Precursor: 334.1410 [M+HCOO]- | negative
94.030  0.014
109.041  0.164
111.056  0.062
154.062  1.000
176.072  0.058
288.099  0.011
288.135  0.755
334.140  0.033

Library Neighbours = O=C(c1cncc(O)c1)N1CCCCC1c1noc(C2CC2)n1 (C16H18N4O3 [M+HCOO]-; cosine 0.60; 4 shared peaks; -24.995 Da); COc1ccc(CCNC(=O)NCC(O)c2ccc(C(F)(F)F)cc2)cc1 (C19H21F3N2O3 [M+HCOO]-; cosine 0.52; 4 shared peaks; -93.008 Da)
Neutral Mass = 289.1426
Formula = C15H19N3O3
Smiles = Cc1ocnc1CNC(=O)NC(CO)Cc1ccccc1
Instrument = Bruker timsTOF Pro 2
Collision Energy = 20 eV
Ccs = 180.7
